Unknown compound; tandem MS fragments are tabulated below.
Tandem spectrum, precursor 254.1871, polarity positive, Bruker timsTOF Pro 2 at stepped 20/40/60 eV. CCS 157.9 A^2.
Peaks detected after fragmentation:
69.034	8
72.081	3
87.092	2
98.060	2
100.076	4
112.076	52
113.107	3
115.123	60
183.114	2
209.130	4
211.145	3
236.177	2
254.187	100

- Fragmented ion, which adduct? [M+H]+
- What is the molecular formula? C13H23N3O2
- Connectivity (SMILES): CC1CC(=O)NC(C(=O)N2CCN(CC)CC2)C1
